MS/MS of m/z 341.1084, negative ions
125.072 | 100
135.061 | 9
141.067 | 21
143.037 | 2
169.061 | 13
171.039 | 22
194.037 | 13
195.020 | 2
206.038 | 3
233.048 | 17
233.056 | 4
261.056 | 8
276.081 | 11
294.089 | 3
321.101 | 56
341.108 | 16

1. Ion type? [M-H]-
2. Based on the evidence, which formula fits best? C16H20ClFN2O3
3. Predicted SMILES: CC(C)(C(=O)N1CCCC(O)(C(N)=O)C1)c1ccc(Cl)cc1F
4. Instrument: Bruker timsTOF Pro 2
5. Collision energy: stepped 20/40/60 eV
6. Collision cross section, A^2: 176.5
